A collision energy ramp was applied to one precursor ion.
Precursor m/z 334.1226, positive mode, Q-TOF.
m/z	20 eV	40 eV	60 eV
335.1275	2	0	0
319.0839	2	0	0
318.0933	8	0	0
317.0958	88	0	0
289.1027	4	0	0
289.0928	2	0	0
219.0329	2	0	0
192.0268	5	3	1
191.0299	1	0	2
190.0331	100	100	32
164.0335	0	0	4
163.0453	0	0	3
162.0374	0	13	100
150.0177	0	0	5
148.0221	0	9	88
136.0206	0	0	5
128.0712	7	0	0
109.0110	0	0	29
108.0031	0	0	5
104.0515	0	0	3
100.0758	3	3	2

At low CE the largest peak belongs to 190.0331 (C10H8NOS+); by high CE, 162.0374 (C9H8NS+) is largest.
Adduct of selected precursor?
[M+H]+
Formula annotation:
C16H19N3O3S
Compound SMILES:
CC(C)(CNC(=O)C12CCC(=O)N1c1ccccc1S2)C(N)=O
Compound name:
2,2-dimethyl-3-({3-oxo-7-thia-2-azatricyclo[6.4.0.0,2,6]dodeca-1(12),8,10-trien-6-yl}formamido)propanamide
